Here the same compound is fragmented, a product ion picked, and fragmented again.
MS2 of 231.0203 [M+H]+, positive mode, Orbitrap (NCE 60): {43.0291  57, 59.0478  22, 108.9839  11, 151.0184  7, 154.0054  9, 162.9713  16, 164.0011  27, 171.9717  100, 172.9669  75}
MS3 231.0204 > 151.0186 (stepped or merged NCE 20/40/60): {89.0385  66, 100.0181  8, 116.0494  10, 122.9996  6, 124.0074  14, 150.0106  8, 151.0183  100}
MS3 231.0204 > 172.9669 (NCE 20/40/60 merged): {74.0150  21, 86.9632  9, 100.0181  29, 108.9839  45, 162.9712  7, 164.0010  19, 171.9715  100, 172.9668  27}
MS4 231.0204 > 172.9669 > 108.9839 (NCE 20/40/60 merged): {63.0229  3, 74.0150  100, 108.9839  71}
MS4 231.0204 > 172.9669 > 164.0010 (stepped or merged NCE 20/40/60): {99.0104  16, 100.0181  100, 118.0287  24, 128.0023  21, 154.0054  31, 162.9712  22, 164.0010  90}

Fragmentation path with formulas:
C8H9Cl2N4+ -(C2H6N2)-> C6H3Cl2N2+ -(ClHN2)-> C6H2Cl+
1. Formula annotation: C8H8Cl2N4
2. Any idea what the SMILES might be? NC(N)=NN=Cc1cccc(Cl)c1Cl
